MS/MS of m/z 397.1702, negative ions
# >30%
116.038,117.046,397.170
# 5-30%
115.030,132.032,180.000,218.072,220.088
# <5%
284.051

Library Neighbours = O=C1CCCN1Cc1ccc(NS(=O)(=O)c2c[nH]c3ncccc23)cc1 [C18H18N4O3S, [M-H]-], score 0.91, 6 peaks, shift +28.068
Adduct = [M-H]-
Formula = C21H26N4O2S
Smiles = CN(Cc1ccccc1NS(=O)(=O)c1c[nH]c2ncccc12)C1CCCCC1
Instrument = Bruker timsTOF Pro 2
Collision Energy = 20/40/60 eV combined
Ccs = 188.5
